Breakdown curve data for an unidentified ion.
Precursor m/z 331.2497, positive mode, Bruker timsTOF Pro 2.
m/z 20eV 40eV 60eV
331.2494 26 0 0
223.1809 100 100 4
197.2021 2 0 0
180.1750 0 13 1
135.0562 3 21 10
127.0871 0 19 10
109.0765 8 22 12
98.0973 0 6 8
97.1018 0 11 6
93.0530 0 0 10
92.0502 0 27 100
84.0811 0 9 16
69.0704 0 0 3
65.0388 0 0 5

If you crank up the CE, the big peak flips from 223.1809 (C13H23N2O+) to 92.0502 (C6H6N+).
{"adduct": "[M+H]+", "fragments": "223.1809 C13H23N2O+; 180.1750 C12H22N+; 135.0562 C7H7N2O+; 127.0871 C6H11N2O+; 109.0765 C6H9N2+; 97.1018 C7H13+; 92.0502 C6H6N+; 84.0811 C5H10N+", "formula": "C19H30N4O", "name": "1-[1-(cyclohexylmethyl)piperidin-4-yl]-3-[(pyridin-2-yl)methyl]urea", "smiles": "C1CCCC(CN2CCC(NC(=O)NCc3ccccn3)CC2)C1"}
